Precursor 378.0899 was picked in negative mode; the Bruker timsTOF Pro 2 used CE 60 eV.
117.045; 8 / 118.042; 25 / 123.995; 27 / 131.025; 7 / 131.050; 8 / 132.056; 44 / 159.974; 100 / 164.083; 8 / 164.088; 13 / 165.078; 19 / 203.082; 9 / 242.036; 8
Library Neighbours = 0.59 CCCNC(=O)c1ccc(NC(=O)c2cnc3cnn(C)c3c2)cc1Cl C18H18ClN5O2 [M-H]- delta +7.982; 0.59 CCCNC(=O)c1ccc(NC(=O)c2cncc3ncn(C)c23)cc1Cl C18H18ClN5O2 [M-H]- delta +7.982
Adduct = [M-H]-
Formula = C17H19Cl2N5O
Precursor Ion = C17H18Cl2N5O-
Smiles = Clc1cc(Cl)ccc1N1CCC(Nc2ccc(C(=O)N(C)C)nn2)C1
Name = 6-{[1-(2,4-dichlorophenyl)pyrrolidin-3-yl]amino}-N,N-dimethylpyridazine-3-carboxamide
